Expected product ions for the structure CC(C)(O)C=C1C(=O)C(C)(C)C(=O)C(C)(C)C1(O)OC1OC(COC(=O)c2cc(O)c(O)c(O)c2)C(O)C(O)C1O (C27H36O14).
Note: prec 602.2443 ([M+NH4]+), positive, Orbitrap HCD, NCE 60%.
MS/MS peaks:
```
59.0490 : 176 C3H7O+
81.0697 : 270 C6H9+
91.0542 : 158 C7H7+
105.0698 : 299 C8H9+
107.0855 : 443 C8H11+
109.1011 : 198 C8H13+
119.0856 : 197 C9H11+
121.1012 : 174 C9H13+
133.0650 : 339 C9H9O+
135.0807 : 175 C9H11O+
135.1170 : 206
137.0963 : 321 C9H13O+
149.1329 : 151
153.0184 : 999 C7H5O4+
159.1174 : 172 C12H15+
177.1279 : 198 C12H17O+
```
